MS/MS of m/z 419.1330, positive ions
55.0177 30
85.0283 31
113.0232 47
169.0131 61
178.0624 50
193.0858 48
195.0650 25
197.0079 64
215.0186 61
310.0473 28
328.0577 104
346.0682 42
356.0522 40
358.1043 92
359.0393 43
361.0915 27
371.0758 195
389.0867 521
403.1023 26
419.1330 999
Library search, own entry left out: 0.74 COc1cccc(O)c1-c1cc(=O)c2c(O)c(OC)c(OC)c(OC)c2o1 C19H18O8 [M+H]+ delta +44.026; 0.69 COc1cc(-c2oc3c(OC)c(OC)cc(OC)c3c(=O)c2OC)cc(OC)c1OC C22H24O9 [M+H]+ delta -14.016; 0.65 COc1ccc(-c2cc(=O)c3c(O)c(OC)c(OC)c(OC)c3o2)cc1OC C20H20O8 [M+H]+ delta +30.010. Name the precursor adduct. [M+H]+. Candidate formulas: C21H22O9 (-1.6 ppm), C16H25F3O7S (-3.8 ppm), C20H20F2N4O2S (-4.3 ppm), C18H14F4N8 (-4.9 ppm), C23H24F2OS2 (+4.9 ppm); 112 CHNOPSFCl formulas within 5 ppm. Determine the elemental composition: C21H22O9. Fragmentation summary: 389.0867 C19H17O9+, 371.0758 C19H15O8+, 358.1043 C19H18O7+, 193.0858 C11H13O3+, 178.0624 C10H10O3+. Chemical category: Phenylpropanoids and polyketides / Flavonoids. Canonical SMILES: COc1cc(-c2cc(=O)c3c(O)c(OC)c(OC)c(OC)c3o2)cc(OC)c1OC. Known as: Gardenin A. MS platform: Orbitrap ID-X, MSn scans merged into one pseudo-MS2. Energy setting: NCE 20/40/45/60 merged.
